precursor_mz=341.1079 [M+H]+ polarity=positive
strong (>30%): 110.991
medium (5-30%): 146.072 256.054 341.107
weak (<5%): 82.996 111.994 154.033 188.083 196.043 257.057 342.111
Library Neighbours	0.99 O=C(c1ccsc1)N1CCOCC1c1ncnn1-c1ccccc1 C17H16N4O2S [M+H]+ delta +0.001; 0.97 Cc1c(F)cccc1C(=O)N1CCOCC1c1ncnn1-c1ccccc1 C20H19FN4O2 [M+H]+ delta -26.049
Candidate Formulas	C18H22Cl2O2 (+2.8 ppm), C17H16N4O2S (+3.6 ppm), C11H18ClF5N2O2 (+8.6 ppm), C17H19F2O3P (-9.9 ppm); 87 CHNOPSFCl formulas within 10 ppm
Formula	C17H16N4O2S
Precursor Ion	C17H17N4O2S+
Groups	amide; benzene ring; morpholine; thiophene
Smiles	O=C(c1cccs1)N1CCOCC1c1ncnn1-c1ccccc1
Instrument	Bruker timsTOF Pro 2
Collision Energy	20/40/60 eV combined
Ccs	174.2
